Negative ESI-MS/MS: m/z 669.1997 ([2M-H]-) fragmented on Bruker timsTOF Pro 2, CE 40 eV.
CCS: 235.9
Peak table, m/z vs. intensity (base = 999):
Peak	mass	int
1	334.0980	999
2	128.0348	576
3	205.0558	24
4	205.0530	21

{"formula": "C16H18ClN3O3", "rdbe": "9", "groups": "carboxylic acid, urea, benzene ring, indole, aryl chloride", "smiles": "C1Cn2c(cc3ccc(Cl)cc32)CN1C(=O)NCC(C)C(=O)O"}
